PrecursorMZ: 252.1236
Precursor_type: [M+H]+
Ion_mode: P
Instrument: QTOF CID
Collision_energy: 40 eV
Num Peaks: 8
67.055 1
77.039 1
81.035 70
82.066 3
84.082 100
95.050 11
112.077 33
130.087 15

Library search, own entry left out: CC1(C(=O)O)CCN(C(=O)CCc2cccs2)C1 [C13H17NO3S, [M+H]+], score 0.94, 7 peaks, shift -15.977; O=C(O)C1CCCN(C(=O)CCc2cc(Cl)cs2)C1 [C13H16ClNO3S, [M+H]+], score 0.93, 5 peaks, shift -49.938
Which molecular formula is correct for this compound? C13H17NO4
What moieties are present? carboxylic acid; amide; pyrrolidine; furan
Output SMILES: CC1(C(=O)O)CCN(C(=O)CCc2ccco2)C1
